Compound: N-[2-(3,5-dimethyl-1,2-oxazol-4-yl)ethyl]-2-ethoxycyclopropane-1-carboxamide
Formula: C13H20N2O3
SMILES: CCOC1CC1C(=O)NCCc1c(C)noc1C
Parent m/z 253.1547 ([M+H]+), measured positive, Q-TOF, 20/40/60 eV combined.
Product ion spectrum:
tall, over 30%: 82.0660, 85.0294, 124.0765, 207.1136
medium, 5 to 30%: 84.0452, 141.1031, 164.0954, 165.1027, 253.1533
short, up to 5%: 108.0818, 113.0604, 166.0869
